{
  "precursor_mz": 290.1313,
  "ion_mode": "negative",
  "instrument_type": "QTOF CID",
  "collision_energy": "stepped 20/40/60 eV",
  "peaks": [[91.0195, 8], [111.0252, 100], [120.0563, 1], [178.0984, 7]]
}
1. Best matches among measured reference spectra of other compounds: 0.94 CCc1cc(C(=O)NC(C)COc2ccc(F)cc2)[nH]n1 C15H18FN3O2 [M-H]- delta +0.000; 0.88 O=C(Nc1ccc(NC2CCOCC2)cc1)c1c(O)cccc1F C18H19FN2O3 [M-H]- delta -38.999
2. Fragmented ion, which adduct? [M-H]-
3. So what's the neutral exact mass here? 291.1383
4. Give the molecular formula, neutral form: C15H18FN3O2
5. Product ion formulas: 178.0984 C9H12N3O-; 111.0252 C6H4FO-; 91.0195 C6H3O-
6. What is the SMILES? CCc1cc(C(=O)NCC(C)Oc2cccc(F)c2)[nH]n1
